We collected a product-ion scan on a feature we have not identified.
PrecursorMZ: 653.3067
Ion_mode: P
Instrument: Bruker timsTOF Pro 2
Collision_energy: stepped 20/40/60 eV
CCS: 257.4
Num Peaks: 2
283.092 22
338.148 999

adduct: [2M+Na]+
formula: C17H21N3O3
smiles: Cc1ccc(CNC(=O)NCc2ccon2)c(OCC2CC2)c1
